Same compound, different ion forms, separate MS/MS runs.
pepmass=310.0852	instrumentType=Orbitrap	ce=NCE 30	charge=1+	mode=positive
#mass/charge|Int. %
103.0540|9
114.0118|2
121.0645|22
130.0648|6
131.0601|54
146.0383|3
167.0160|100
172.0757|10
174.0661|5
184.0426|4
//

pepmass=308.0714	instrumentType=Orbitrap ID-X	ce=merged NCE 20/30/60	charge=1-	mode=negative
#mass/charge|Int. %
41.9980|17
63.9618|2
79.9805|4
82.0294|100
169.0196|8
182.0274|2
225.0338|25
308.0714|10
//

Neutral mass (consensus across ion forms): 309.0779 from 310.0852 as [M+H]+; 309.0787 from 308.0714 as [M-H]-
Elemental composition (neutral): C13H15N3O4S. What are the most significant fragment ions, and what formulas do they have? from the [M-H]- precursor, 225.0338 C9H9N2O3S-; 169.0196 C7H7NO2S-; 82.0294 C4H4NO-; 79.9805 H2NO2S-; 41.9980 CNO-. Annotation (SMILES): Cc1cc(C(=O)NCCc2ccc(S(N)(=O)=O)cc2)no1.
